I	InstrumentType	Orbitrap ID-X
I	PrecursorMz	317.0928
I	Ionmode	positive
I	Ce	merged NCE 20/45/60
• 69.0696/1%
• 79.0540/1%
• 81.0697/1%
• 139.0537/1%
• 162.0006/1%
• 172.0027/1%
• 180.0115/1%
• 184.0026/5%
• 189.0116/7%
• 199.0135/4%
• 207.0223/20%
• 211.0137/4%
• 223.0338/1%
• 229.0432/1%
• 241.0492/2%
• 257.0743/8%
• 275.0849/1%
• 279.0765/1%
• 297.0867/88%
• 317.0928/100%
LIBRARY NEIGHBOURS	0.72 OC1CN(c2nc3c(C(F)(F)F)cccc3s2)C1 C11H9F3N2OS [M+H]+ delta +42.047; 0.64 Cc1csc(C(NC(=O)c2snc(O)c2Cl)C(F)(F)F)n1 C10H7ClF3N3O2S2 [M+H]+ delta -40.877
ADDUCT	[M+H]+
NEUTRAL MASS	316.0857
FORMULA	C14H15F3N2OS
SMILES	OCC1CCN(c2nc3c(C(F)(F)F)cccc3s2)CC1
